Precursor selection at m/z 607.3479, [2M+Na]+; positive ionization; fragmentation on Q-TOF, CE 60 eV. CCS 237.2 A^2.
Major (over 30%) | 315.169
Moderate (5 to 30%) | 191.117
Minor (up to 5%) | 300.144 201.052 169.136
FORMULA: C16H24N2O3
FRAGMENTS: 315.169 C16H24N2NaO3+, 191.117 C9H16N2NaO+
RDBE: 6
SMILES: CNC1CCCN(C(=O)CCOc2ccccc2OC)C1
